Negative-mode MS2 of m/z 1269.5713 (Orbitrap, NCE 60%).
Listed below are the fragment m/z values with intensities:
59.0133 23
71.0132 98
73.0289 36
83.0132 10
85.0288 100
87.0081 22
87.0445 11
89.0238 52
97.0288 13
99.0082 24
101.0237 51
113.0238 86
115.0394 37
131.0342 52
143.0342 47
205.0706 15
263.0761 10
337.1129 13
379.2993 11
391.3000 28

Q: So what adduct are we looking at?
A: [M+HCOO]-
Q: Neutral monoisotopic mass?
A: 1224.5775
Q: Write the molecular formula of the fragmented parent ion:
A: C58H93O30-
Q: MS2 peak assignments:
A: 143.0342 C6H7O4-, 131.0342 C5H7O4-, 115.0394 C5H7O3-, 113.0238 C5H5O3-, 101.0237 C4H5O3-, 89.0238 C3H5O3-, 85.0288 C4H5O2-, 71.0132 C3H3O2-
Q: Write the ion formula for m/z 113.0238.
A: C5H5O3-
Q: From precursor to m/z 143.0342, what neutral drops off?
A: C52H86O26
Q: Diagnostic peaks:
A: 113.0238 = hexuronic-acid or hexose ring fragment, 59.0133 = acetate or sugar cross-ring ion
Q: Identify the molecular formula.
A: C57H92O28
Q: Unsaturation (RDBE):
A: 12
Q: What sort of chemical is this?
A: Terpene glycosides
Q: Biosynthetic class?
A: Terpenoids > Triterpenoids
Q: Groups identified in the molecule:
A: ester, alcohol, glycoside
Q: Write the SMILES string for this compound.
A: CC1OC(OC2C(OC(=O)C34CCC(C)(C)CC3C3=CCC5C6(C)CC(O)C(OC7OC(CO)C(O)C(O)C7O)C(CO)(CO)C6CCC5(C)C3(C)CC4O)OCC(O)C2O)C(O)C(O)C1OC1OCC(O)C(OC2OCC(O)(CO)C2O)C1O
Q: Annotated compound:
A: Platycodin D
